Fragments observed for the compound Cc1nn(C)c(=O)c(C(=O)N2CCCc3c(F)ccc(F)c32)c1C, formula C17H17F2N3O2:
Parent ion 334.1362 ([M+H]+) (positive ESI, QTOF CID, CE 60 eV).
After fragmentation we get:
# faint (below 5%)
81.035 / 82.066 / 96.045
# moderate (5-30%)
65.039 / 67.019 / 68.050 [C4H6N+] / 92.050 / 109.076 [C6H9N2+]
# intense (above 30% of base peak)
80.050 / 108.045 / 136.040 [C7H6NO2+] / 137.071 [C7H9N2O+] / 165.067 [C8H9N2O2+]
Ion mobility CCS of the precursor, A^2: 166.0
